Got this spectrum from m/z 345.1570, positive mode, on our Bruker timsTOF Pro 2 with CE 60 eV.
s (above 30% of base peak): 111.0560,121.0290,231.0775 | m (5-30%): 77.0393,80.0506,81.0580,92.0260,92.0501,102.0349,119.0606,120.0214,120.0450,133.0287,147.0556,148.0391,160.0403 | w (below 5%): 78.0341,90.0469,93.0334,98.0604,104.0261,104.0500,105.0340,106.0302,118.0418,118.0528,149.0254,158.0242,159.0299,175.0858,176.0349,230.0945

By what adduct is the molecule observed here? [M+H]+
If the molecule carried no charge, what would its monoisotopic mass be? 344.1485
Which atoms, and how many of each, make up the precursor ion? C17H21N4O4+
Fragment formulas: 231.0775 C12H11N2O3+, 121.0290 C7H5O2+, 111.0560 C5H7N2O+
Annotate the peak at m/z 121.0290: C7H5O2+
Single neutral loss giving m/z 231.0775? C5H10N2O
Which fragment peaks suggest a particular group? 77.0393 = phenyl
Formula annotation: C17H20N4O4
Q: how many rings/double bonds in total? 10
Functional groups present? amide; lactam; benzene ring
Output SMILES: c1(C(=O)NC2CCN(C)C2=O)ccc(OCc2noc(CC)n2)cc1
